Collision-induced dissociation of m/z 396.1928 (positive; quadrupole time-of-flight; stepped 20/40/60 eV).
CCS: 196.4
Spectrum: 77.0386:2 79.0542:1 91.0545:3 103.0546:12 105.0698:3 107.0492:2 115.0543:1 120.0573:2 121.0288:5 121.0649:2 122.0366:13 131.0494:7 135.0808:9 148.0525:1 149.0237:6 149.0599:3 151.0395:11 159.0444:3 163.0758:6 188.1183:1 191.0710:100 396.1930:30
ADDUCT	[M+H]+
FORMULA	C22H25N3O4
SMILES	n1ccccc1NC(=O)C1CCN(C(=O)c2ccc(OCC=C)c(OC)c2)CC1
